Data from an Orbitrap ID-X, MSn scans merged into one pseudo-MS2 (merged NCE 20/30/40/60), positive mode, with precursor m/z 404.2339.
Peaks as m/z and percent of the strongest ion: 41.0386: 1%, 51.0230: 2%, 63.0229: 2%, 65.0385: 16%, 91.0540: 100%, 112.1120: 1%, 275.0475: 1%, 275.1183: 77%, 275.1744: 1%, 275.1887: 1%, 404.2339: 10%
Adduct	[M+H]+
Neutral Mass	403.2260
Candidate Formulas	C25H29N3O2 (+1.6 ppm), C23H34NO3P (-2.5 ppm), C22H33ClF3N (+3.1 ppm), C17H33N5O4S (+3.2 ppm), C17H33F4N3OS (-3.5 ppm); 31 CHNOPSFCl formulas within 5 ppm
Formula	C25H29N3O2
Diagnostic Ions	91.0540 = benzyl/tropylium
Smiles	Cc1ccc(-c2nn(Cc3ccccc3)cc2C(=O)N2CCCC(C)(CO)C2)cc1
Name	{1-[1-benzyl-3-(4-methylphenyl)-1H-pyrazole-4-carbonyl]-3-methylpiperidin-3-yl}methanol
